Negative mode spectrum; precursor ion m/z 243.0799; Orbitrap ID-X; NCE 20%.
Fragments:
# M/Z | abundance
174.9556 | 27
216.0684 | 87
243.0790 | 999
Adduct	[M-H]-
Formula	C11H9FN6
Class	Organoheterocyclic compounds > Pyrazolopyrimidines > Pyrazolo3,4-dpyrimidines
Groups	aniline nitrogen, benzene ring, pyrazole, pyrimidine, aryl fluoride
Smiles	Nc1ncnc2n[nH]c(Nc3ccc(F)cc3)c12
